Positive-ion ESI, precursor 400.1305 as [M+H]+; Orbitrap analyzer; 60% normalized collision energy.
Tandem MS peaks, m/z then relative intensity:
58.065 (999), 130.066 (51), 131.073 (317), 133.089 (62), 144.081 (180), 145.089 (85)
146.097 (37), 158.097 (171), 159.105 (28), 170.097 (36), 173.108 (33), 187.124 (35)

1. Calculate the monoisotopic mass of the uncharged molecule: 399.1228
2. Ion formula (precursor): C18H21F3N3O2S+
3. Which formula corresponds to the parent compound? C18H20F3N3O2S
4. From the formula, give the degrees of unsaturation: 9
5. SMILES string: Cc1ccc2c(c1)C1CN(C)CCC1N2S(=O)(=O)c1c[nH]c(C(F)(F)F)c1
